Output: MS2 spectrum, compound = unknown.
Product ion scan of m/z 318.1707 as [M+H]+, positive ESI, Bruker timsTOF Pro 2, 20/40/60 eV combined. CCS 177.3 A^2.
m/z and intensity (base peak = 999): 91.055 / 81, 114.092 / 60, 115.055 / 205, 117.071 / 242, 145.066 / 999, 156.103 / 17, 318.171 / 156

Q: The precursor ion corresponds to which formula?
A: C18H24NO4+
Q: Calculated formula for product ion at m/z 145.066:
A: C10H9O+
Q: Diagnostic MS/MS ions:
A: 91.055 = benzyl/tropylium
Q: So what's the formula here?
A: C18H23NO4
Q: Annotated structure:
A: O=C(O)CCN(CC1CCCO1)C(=O)c1ccc2c(c1)CCC2
